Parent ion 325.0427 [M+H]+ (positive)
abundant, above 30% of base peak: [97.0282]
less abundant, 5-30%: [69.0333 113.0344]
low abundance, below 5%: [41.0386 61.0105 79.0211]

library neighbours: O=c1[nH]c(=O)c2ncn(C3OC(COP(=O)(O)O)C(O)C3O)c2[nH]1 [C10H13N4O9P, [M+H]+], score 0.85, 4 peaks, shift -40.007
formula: C9H13N2O9P
np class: Carbohydrates > Nucleosides
groups: alcohol, phosphate, pyrimidine
smiles: O=c1ccn(C2OC(COP(=O)(O)O)C(O)C2O)c(=O)[nH]1
name: Uridine 5'-monophosphate
reported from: Homo sapiens, Caenorhabditis elegans, Escherichia coli
instrument: Orbitrap ID-X
collision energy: NCE 60%
